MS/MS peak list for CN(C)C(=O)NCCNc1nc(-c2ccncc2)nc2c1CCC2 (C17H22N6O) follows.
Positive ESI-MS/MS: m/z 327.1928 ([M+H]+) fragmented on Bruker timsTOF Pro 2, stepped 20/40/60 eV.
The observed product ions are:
-----
72.0447;9 [C3H6NO+]
109.0765;3
115.0868;17 [C5H11N2O+]
196.0878;10 [C12H10N3+]
211.0990;2 [C12H11N4+]
213.1146;21 [C12H13N4+]
225.1137;27 [C13H13N4+]
239.1295;15 [C14H15N4+]
282.1352;100 [C15H16N5O+]
327.1921;44 [C17H23N6O+]
-----
